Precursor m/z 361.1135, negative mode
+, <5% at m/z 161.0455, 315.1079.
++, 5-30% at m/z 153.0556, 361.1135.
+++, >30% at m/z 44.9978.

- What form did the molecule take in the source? [M+HCOO]-
- Neutral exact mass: 316.1158
- Elemental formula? C14H20O8
- Formula, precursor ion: C15H21O10-
- Product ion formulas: 153.0556 C8H9O3-, 44.9978 CHO2-
- Class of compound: Carbohydrates and carbohydrate conjugates
- What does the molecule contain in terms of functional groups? alcohol, methoxy, glycoside, benzene ring
- Structure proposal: COc1cc(CO)ccc1OC1OC(CO)C(O)C(O)C1O
- Name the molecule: vanilloloside
- Instrument: Orbitrap ID-X
- Collision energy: 15% (normalized)
